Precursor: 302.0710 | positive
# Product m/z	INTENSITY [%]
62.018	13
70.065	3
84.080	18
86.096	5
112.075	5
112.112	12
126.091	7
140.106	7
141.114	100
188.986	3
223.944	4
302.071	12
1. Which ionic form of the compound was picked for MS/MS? [M+H]+
2. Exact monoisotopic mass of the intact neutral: 301.0636
3. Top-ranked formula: C14H17Cl2NO2
4. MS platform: Orbitrap ID-X
5. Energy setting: 30% (normalized)
